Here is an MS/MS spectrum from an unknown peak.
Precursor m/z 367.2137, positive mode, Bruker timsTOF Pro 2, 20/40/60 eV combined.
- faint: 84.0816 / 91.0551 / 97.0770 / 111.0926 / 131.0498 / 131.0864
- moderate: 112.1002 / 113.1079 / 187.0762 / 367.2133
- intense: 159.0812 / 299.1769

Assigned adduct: [M+H]+. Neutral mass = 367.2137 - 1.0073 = 366.2064 Da.
Against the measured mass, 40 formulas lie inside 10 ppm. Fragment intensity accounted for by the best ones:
C21H26N4O2 +2.3 ppm, 100%
C18H30ClF3N2 +4.0 ppm, 91%
C16H27ClN8 +4.7 ppm, 100%
C14H23FN10O +6.5 ppm, 94%
Fragment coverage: C21H26N4O2 equals C16H27ClN8. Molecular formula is C21H26N4O2 (+2.3 ppm, RDBE 11).
Peak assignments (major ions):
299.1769 C18H23N2O2+, loss of C3H4N2
187.0762 C12H11O2+, loss of C9H16N4
159.0812 C11H11O+, loss of C10H16N4O
131.0864 C10H11+, loss of C11H16N4O2
131.0498 C9H7O+, loss of C12H20N4O
113.1079 C6H13N2+, loss of C15H14N2O2
112.1002 C6H12N2+, loss of C15H15N2O2
Here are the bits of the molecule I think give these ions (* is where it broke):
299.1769 *C1CN(C(=O)Cc2c(CC)oc3ccccc23)CCN1CC
187.0762 *C(=O)Cc1c(CC)oc2ccccc12
159.0812 *Cc1c(CC)oc2ccccc12
113.1079 *C1CN(*)CCN1CC
Our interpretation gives 2-(2-ethyl-1-benzofuran-3-yl)-1-[4-ethyl-3-(1H-imidazol-2-yl)piperazin-1-yl]ethan-1-one (C21H26N4O2): CCc1oc2ccccc2c1CC(=O)N1CCN(CC)C(c2ncc[nH]2)C1
Why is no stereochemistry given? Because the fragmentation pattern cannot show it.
